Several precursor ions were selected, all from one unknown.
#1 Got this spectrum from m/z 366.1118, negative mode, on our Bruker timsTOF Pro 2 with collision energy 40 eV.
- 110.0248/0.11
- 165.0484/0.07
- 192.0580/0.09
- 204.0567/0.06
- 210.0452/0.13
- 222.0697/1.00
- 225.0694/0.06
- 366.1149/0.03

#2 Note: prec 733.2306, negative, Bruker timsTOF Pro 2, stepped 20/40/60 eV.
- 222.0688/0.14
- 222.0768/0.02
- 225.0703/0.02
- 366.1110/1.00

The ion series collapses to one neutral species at 367.1191 from 366.1118 as [M-H]-, 367.1189 from 733.2306 as [2M-H]-.
1. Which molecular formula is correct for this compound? C18H22ClNO5
2. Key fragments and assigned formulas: from the [M-H]- precursor, 222.0697 C12H13ClNO-; 210.0452 C11H11ClO2-; 192.0580 C11H11ClN-; 165.0484 C10H10Cl-; 110.0248 C5H4NO2-
3. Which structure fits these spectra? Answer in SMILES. O1CCC(CNC(=O)C2CC2C(=O)O)(c2cc(Cl)ccc2OC)CC1
